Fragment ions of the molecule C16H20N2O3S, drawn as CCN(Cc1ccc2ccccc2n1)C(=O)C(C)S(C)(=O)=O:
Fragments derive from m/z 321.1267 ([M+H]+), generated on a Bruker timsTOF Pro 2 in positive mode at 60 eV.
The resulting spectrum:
# large, above 30% of base peak
95.061; 115.055; 116.052; 142.066; 143.073; 156.081
# medium, 5-30%
128.051; 129.057; 130.066; 140.050; 148.056; 154.066; 158.096; 185.108
